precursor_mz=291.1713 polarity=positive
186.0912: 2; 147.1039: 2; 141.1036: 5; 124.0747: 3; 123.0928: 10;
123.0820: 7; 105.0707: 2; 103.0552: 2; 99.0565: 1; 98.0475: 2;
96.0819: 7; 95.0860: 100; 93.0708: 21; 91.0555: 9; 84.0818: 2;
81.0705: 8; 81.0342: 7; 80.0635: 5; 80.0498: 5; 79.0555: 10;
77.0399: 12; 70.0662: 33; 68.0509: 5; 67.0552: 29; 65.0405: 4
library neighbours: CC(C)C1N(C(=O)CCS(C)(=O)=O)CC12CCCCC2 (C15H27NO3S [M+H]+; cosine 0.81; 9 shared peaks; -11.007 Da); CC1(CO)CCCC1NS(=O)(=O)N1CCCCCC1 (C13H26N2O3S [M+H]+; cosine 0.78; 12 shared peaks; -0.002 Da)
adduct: [M+H]+
candidate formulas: C16H22N2O3 (+3.4 ppm), C10H23N6O2P (+6.9 ppm), C11H22F4N2O2 (+7.9 ppm); 16 CHNOPSFCl formulas within 10 ppm
formula: C16H22N2O3
fragments: 95.0860 C7H11+; 70.0662 C4H8N+; 67.0552 C5H7+
groups: lactam; imide
smiles: C=CCN1CCC(N2C(=O)CC3(CCCCC3)C2=O)C1=O
instrument: Bruker timsTOF Pro 2
collision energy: 60 eV
ccs: 167.1
